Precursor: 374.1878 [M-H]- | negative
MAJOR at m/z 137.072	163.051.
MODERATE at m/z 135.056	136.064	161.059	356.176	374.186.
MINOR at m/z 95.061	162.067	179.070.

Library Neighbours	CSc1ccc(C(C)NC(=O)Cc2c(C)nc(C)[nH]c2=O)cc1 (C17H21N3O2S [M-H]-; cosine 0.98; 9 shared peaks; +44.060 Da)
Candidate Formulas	C23H25N3O2 (+1.1 ppm), C20H26FN3O3 (-2.0 ppm), C18H26ClN7 (+3.3 ppm), C19H31ClFNO3 (-6.9 ppm), C16H32ClF2NO4 (-9.9 ppm); 61 CHNOPSFCl formulas within 10 ppm
Formula	C23H25N3O2
Smiles	Cc1nc(C)c(CC(=O)NC(CCc2ccccc2)c2ccccc2)c(=O)[nH]1
Instrument	Bruker timsTOF Pro 2
Collision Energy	40 eV
Ccs	195.1
